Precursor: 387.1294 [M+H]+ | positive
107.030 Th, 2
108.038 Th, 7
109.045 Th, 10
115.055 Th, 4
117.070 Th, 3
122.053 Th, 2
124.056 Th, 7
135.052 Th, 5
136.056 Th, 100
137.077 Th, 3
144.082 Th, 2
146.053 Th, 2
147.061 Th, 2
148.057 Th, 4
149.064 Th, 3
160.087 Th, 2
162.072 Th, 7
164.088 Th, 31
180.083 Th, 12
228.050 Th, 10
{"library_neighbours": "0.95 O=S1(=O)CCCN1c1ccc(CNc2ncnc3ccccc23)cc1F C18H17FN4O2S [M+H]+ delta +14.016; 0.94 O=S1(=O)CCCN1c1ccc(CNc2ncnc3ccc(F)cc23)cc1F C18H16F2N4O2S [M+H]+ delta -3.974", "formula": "C19H19FN4O2S", "diagnostic_ions": "109.045 = fluorobenzyl", "rdbe": "12", "smiles": "Cc1ccc2ncnc(NCc3ccc(N4CCCS4(=O)=O)c(F)c3)c2c1", "name": "2-(2-fluoro-4-{[(6-methylquinazolin-4-yl)amino]methyl}phenyl)-1lambda6,2-thiazolidine-1,1-dione", "instrument": "Bruker timsTOF Pro 2", "collision_energy": "60 eV", "ccs": "193.1"}
